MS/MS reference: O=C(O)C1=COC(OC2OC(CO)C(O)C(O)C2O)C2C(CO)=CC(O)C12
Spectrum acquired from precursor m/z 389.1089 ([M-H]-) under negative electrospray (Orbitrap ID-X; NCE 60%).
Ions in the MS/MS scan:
tall (> 30 %): m/z 59.0133
medium (5–30 %): m/z 44.9978 / 71.0133 / 81.0340 / 85.0291 / 89.0241 / 107.0499 / 111.0446 / 119.0498 / 121.0291 / 135.0446
